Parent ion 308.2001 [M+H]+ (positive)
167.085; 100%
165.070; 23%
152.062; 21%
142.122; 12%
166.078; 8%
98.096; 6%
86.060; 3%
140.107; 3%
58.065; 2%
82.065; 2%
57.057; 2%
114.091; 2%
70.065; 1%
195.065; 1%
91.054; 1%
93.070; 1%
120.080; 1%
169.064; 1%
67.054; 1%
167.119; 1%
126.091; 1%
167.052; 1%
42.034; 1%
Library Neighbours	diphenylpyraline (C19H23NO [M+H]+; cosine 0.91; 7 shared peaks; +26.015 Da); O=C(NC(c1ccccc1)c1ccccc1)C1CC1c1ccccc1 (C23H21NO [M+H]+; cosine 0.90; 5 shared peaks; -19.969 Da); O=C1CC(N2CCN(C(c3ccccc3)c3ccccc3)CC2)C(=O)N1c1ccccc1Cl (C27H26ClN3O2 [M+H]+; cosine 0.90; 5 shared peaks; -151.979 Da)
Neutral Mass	307.1936
Candidate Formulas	C11H23F2N7O (-1.3 ppm), C16H25F4N (+1.7 ppm), C21H25NO (-2.6 ppm), C13H27ClFN5 (-3.5 ppm); 7 CHNOPSFCl formulas within 5 ppm
Formula	C21H25NO
Class	Diphenylmethanes
Smiles	CN1C2CCC1CC(OC(c1ccccc1)c1ccccc1)C2
Name	benztropine
Instrument	Orbitrap ID-X
Collision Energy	NCE 60%
